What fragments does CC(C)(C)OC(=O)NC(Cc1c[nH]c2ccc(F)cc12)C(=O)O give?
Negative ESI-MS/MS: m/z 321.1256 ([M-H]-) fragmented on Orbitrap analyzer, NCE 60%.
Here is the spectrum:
41.998 -> 0.07 [CNO-]
72.009 -> 0.13 [C2H2NO2-]
100.003 -> 0.15 [C3H2NO3-]
134.041 -> 0.06 [C8H5FN-]
148.056 -> 0.35 [C9H7FN-]
160.056 -> 1.00 [C10H7FN-]
